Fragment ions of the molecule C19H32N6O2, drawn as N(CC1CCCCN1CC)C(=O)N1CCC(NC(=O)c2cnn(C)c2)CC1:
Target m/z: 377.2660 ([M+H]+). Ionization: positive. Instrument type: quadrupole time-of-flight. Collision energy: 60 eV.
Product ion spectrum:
| m/z | rel. int. | ion |
|---|---|---|
| 72.0815 | 6 | C4H10N+ |
| 79.0552 | 7 | C6H7+ |
| 81.0706 | 13 | C6H9+ |
| 82.0293 | 7 | C4H4NO+ |
| 84.0816 | 6 | C5H10N+ |
| 96.0815 | 13 | C6H10N+ |
| 98.0969 | 13 | C6H12N+ |
| 109.0404 | 100 | C5H5N2O+ |
| 113.0716 | 2 | C5H9N2O+ |
| 113.1077 | 6 | C6H13N2+ |
| 124.1128 | 6 | C8H14N+ |
| 126.1285 | 53 | C8H16N+ |
| 139.0875 | 2 | C7H11N2O+ |
| 141.1030 | 91 | C7H13N2O+ |
| 169.1346 | 80 | C9H17N2O+ |
CCS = 190.1
